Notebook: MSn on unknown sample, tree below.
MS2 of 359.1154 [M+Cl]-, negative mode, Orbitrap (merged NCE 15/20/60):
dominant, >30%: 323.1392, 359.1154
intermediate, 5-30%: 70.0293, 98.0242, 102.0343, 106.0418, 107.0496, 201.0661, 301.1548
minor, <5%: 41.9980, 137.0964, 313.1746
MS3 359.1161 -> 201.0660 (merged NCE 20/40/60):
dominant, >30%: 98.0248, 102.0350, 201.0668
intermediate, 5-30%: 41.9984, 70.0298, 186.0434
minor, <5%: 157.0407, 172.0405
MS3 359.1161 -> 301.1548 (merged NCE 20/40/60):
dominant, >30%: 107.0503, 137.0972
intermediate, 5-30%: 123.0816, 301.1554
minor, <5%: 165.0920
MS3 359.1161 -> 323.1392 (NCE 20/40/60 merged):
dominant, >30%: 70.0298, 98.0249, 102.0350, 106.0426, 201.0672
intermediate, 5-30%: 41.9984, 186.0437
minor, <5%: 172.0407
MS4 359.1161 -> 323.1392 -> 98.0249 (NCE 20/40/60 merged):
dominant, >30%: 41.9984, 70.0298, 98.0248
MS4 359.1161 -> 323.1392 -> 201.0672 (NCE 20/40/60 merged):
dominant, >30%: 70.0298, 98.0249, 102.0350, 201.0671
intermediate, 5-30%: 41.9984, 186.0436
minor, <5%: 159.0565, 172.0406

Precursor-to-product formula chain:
C19H20ClN2O3- -(C8H11ClO)-> C11H9N2O2-
C19H20ClN2O3- -(ClH)-> C19H19N2O3- -(C15H15NO)-> C4H4NO2-
C19H20ClN2O3- -(ClH)-> C19H19N2O3- -(C8H10O)-> C11H9N2O2-
{"formula": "C19H20N2O3", "smiles": "COc1ccc(CC(C)(O)CNC(=O)c2cccc(C#N)c2)cc1"}
